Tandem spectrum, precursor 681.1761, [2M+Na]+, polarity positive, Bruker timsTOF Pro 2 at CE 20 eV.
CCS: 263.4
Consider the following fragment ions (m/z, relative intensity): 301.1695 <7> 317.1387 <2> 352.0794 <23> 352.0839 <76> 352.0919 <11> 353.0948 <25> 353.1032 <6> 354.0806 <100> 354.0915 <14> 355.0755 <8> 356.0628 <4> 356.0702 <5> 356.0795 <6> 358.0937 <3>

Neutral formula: C16H21Cl2NO2. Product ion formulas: 352.0839 C16H21Cl2NNaO2+.
